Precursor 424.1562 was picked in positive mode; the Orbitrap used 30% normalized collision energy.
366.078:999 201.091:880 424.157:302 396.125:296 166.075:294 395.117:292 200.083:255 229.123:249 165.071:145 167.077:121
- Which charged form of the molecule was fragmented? [M+H]+
- Deduce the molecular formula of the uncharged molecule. C24H22FNO5
- What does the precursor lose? C2H4 (ethylene) to 396.125
- Give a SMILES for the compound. CCOc1c2c(c(OCC)c3ccccc13)C(=O)N(c1ccc(CC(=O)O)c(F)c1)C2
